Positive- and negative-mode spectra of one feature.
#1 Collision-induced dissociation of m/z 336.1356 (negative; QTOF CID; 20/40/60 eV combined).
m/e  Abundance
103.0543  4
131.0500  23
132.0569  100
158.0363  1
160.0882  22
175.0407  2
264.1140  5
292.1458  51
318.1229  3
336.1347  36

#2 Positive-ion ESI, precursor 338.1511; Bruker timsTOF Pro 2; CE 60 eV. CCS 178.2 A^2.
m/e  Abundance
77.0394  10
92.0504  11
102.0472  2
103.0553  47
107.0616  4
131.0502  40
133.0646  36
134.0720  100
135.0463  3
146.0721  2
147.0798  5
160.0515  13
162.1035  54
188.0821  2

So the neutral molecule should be 337.1429 from 336.1356 as [M-H]-, 337.1438 from 338.1511 as [M+H]+.
Formula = C19H19N3O3
Fragments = from the [M+H]+ precursor, 162.1035 C9H12N3+, 134.0720 C7H8N3+, 133.0646 C9H9O+, 131.0502 C9H7O+, 103.0553 C8H7+
Smiles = CCn1c(NC(=O)CCc2ccccc2C(=O)O)nc2ccccc21
